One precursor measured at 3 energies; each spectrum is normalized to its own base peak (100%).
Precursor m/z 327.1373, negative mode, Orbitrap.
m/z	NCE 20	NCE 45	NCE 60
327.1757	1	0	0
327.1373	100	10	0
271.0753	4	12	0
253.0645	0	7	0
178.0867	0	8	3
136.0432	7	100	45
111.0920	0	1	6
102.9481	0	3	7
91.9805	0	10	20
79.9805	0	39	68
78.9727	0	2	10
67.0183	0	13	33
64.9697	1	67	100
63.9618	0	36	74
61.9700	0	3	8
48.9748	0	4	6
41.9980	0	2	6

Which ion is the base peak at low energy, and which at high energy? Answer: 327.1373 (C15H23N2O4S-) and 64.9697 (HO2S-), respectively.
Note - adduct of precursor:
[M-H]-
Peak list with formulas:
271.0753 C11H15N2O4S-, 136.0432 C4H10NO2S-, 91.9805 CH2NO2S-, 79.9805 H2NO2S-, 67.0183 C4H3O-, 64.9697 HO2S-, 63.9618 O2S-
Give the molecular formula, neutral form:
C15H24N2O4S
Structural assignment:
CCCCS(=O)(=O)NCC1CCN(C(=O)c2ccoc2)CC1
